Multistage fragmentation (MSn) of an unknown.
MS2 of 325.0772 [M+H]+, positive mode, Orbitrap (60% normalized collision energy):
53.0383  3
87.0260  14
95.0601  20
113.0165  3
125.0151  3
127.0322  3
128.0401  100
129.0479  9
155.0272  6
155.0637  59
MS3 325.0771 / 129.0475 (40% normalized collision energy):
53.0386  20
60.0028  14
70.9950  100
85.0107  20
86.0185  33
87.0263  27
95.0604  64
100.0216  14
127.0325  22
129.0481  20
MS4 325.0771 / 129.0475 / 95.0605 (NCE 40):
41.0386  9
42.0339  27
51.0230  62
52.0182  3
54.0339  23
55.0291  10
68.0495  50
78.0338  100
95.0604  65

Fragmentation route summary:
C15H18ClN2O2S+, minus C10H9ClO2 gives C5H9N2S+, minus H2S gives C5H7N2+
Anyone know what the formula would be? C15H17ClN2O2S. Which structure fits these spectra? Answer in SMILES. Cc1cc(Cl)ccc1OC(C)C(=O)Nc1nc(C)c(C)s1. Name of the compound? 2-(4-chloro-2-methylphenoxy)-N-(4,5-dimethyl-1,3-thiazol-2-yl)propanamide.
